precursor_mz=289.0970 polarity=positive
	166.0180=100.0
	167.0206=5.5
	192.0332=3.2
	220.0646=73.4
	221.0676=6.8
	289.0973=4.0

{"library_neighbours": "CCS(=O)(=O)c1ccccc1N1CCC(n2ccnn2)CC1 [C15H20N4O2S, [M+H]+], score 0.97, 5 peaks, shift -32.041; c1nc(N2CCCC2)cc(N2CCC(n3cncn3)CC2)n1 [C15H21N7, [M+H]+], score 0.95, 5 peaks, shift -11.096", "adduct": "[M+H]+", "neutral_mass": "288.0890", "candidate_formulas": "C13H13ClN6 (+2.4 ppm), C11H12N8S (-2.9 ppm), C9H18ClFN2O5 (+3.1 ppm), C7H20N4O4S2 (-10.0 ppm); 46 CHNOPSFCl formulas within 10 ppm", "formula": "C13H13ClN6", "precursor_ion": "C13H14ClN6+", "smiles": "N#Cc1cnc(N2CCC(n3cncn3)CC2)c(Cl)c1", "instrument": "Bruker timsTOF Pro 2", "collision_energy": "20 eV", "ccs": "174.7"}
